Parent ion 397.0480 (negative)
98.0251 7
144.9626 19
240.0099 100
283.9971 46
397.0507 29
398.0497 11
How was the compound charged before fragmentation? [M-H]-. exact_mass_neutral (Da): 398.0549. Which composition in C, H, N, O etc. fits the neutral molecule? C16H16Cl2N4O4. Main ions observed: 240.0099 C10H8Cl2N3-; 144.9626 C6H3Cl2-; 98.0251 C4H4NO2-. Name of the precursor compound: 4-[1-(2,6-dichlorophenyl)-5-ethyl-1H-1,2,4-triazole-3-carbonyl]morpholine-3-carboxylic acid. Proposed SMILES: n1c(C(=O)N2CCOCC2C(=O)O)nn(-c2c(Cl)cccc2Cl)c1CC. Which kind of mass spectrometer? Bruker timsTOF Pro 2. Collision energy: 20/40/60 eV combined. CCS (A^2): 198.4.
